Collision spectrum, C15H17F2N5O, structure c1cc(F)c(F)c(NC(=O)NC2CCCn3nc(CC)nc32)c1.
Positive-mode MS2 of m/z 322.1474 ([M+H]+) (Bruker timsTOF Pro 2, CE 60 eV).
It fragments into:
m/z 150.103[100%]|130.046[3%]|128.031[12%]|122.097[5%]|122.072[4%]|110.040[4%]|101.019[8%]|98.072[2%]|95.060[6%]|83.061[18%]|70.066[3%]|68.050[71%].
Ion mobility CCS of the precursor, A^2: 172.6
